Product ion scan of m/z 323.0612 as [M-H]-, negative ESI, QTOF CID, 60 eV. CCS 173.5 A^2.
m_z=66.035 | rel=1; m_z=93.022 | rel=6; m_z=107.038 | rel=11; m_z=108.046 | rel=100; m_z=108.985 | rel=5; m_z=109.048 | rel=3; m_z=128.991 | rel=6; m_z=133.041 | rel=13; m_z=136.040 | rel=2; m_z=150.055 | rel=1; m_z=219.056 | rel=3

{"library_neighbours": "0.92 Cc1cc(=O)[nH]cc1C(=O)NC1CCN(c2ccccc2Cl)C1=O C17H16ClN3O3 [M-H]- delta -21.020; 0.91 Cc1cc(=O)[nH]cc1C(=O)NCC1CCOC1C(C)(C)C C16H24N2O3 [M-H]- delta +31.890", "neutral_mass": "324.0677", "candidate_formulas": "C15H14ClFN2O3 (+2.4 ppm), C9H12F3N6O2P (-8.2 ppm), C9H17N4O5PS (+8.5 ppm); 93 CHNOPSFCl formulas within 10 ppm", "formula": "C15H14ClFN2O3", "fragments": "133.041 C7H5N2O-, 128.991 C6H3ClF-, 108.985 C6H2Cl-", "smiles": "Cc1cc(=O)c(C(=O)NC(CO)c2ccc(Cl)c(F)c2)c[nH]1", "name": "N-[1-(4-chloro-3-fluorophenyl)-2-hydroxyethyl]-6-methyl-4-oxo-1,4-dihydropyridine-3-carboxamide"}
